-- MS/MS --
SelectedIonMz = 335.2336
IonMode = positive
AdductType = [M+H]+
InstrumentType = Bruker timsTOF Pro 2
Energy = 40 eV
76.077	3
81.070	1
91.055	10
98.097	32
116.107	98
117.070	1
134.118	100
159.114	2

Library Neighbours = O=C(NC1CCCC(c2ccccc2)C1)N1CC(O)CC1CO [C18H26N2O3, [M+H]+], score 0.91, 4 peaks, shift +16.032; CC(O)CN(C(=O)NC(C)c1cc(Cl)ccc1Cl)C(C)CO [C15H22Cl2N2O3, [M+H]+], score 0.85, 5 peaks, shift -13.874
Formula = C19H30N2O3
Groups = alcohol, urea, benzene ring
Smiles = CC(O)CN(C(=O)NC1CCC(c2ccccc2)CC1)C(C)CO
